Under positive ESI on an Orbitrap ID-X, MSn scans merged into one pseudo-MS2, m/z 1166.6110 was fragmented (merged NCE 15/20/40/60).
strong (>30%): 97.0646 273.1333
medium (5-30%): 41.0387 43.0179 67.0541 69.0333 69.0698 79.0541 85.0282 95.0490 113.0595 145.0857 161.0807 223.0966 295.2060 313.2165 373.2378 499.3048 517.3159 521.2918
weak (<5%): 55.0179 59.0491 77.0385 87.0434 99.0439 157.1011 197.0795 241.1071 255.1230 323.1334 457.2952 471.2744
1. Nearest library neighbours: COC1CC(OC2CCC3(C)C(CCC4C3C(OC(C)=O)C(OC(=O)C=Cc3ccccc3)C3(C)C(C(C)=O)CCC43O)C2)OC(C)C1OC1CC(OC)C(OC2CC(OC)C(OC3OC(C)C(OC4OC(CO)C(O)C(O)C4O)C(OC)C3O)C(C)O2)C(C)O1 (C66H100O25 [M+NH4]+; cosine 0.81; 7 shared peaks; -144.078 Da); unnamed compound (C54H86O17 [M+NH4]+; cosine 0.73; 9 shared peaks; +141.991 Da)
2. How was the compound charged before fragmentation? [M+NH4]+
3. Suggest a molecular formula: C59H88O22
4. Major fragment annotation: 373.2378 C23H33O4+, 79.0541 C6H7+, 43.0179 C2H3O+
5. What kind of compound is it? Steroidal glycosides
6. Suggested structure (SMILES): COC1CC(OC2CCC3(C)C(=CCC4C3C(OC(C)=O)C(OC(=O)C=Cc3ccccc3)C3(C)C(C(C)O)CCC43O)C2)OC(C)C1OC1CC(OC)C(OC2OC(C)C(OC3OC(CO)C(O)C(O)C3O)C(OC)C2O)C(C)O1
